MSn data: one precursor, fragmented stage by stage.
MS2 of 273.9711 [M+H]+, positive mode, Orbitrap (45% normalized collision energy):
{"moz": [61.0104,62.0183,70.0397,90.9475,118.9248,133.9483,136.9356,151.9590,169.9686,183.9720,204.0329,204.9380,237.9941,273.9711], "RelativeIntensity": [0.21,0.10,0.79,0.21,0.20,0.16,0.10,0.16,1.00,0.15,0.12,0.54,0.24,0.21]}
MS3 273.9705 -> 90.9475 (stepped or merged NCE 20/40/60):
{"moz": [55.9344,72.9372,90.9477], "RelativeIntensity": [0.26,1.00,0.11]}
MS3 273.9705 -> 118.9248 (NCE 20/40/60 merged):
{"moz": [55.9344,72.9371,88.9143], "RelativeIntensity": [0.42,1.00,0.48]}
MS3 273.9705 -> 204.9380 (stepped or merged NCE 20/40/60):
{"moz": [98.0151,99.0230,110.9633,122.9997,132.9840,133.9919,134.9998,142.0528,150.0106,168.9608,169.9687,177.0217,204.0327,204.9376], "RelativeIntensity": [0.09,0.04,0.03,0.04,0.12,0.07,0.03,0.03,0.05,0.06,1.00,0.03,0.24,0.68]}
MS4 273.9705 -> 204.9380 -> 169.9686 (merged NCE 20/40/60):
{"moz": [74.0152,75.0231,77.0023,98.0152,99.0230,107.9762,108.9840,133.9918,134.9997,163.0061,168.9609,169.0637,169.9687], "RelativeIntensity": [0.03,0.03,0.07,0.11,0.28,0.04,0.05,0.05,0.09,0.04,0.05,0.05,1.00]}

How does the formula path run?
C10H7Cl3N3+ -(C2H3N3)-> C8H4Cl3+ -(Cl)-> C8H4Cl2+
FORMULA	C10H6Cl3N3
SMILES	c1(C(Cl)=Cn2cncn2)ccc(Cl)cc1Cl
NAME	Loreclezole
